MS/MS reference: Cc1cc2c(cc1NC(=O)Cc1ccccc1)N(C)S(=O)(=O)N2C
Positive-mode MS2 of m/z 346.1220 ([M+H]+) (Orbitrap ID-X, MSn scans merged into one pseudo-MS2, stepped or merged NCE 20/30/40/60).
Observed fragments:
346.1216, 999 <C17H20N3O3S+>
282.1602, 745 <C17H20N3O+>
266.1288, 557 <C16H16N3O+>
91.0540, 546 <C7H7+>
147.0915, 400 <C9H11N2+>
148.0867, 348
123.0915, 341
136.0993, 309 <C8H12N2+>
267.1367, 297 <C16H17N3O+>
211.0536, 255 <C9H11N2O2S+>
121.0759, 226
135.0915, 188 <C8H11N2+>
